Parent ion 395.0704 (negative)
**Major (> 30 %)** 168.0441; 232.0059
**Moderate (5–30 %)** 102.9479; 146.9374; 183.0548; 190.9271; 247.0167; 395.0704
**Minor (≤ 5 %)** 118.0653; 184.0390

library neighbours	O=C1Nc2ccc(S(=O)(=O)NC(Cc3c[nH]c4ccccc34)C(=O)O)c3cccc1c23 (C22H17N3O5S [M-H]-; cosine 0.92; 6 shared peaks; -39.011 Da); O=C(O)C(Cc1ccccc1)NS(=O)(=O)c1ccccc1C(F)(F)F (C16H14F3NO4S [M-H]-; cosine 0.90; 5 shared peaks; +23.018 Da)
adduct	[M-H]-
candidate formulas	C20H16N2O5S (-0.8 ppm), C13H16N8O3S2 (-2.5 ppm), C12H21Cl2F3N4OS (+2.9 ppm), C11H25ClN2O7S2 (-3.8 ppm), C11H17ClN6O8 (-5.0 ppm); 113 CHNOPSFCl formulas within 5 ppm
formula	C20H16N2O5S
rdbe	14
smiles	O=C1Nc2ccc(S(=O)(=O)NC(Cc3ccccc3)C(=O)O)c3cccc1c23
instrument	Orbitrap ID-X
collision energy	stepped or merged NCE 20/30/60
